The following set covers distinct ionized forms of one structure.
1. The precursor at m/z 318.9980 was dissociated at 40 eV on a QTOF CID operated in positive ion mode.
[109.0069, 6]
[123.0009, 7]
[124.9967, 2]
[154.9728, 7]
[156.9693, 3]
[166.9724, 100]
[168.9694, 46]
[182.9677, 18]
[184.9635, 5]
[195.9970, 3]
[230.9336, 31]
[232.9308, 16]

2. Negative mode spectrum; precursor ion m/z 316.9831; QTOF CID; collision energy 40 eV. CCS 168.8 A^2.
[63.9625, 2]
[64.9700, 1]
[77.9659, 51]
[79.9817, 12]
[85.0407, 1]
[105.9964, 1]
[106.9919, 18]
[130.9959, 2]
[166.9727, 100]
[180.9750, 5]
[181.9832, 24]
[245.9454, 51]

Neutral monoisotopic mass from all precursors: 317.9907 from 318.9980 as [M+H]+, 317.9904 from 316.9831 as [M-H]-.
Candidate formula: C11H11ClN2O3S2
Which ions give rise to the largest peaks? from the [M+H]+ precursor, 230.9336 C8H4ClO2S2+; 166.9724 C8H4ClS+
Which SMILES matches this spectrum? NC(=O)CCNS(=O)(=O)c1cc2cc(Cl)ccc2s1
Compound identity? 3-(5-chloro-1-benzothiophene-2-sulfonamido)propanamide
